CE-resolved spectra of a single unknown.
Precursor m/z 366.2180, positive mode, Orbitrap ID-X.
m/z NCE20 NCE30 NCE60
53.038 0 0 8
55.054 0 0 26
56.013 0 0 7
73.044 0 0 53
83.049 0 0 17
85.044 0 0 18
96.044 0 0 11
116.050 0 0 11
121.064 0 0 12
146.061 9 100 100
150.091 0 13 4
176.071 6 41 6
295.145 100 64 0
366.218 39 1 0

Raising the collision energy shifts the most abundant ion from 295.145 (C15H20FN2O3+) to 146.061 (C6H9FNO2+).
ADDUCT	[M+H]+
FORMULA	C19H28FN3O3
SMILES	C(O)C1(F)CCN(C(=O)NCC(c2ccccc2OC)N2CCCC2)C1
